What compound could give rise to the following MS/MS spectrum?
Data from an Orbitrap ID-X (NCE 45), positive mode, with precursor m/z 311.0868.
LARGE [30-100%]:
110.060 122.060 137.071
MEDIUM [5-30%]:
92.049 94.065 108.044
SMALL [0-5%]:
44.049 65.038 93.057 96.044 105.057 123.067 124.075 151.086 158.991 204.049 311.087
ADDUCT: [M+H]+
FORMULA: C14H15FN2O3S
SMILES: COc1ncccc1CN(C)S(=O)(=O)c1ccccc1F
NAME: 2-FLUORO-N-[(2-METHOXYPYRIDIN-3-YL)METHYL]-N-METHYLBENZENE-1-SULFONAMIDE
